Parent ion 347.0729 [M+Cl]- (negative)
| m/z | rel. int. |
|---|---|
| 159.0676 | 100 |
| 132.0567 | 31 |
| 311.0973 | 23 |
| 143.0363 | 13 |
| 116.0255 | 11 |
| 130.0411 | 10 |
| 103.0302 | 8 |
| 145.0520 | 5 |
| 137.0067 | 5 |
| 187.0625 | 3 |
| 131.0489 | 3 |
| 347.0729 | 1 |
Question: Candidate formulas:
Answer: C18H17ClN2O (+1.8 ppm), C13H22F2O2S2 (+1.8 ppm), C16H16N4OS (-3.2 ppm), C16H22ClO2P (-3.5 ppm); 26 CHNOPSFCl formulas within 5 ppm
Question: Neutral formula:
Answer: C16H16N4OS
Question: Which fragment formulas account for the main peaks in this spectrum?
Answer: 311.0973 C16H15N4OS-; 159.0676 C8H7N4-; 143.0363 C7H3N4-; 132.0567 C7H6N3-; 130.0411 C7H4N3-
Question: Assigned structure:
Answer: CSc1ccc(C(O)CNc2ncnc3ncccc23)cc1
Question: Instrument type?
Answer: Orbitrap ID-X, MSn scans merged into one pseudo-MS2
Question: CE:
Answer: stepped or merged NCE 15/20/40/60
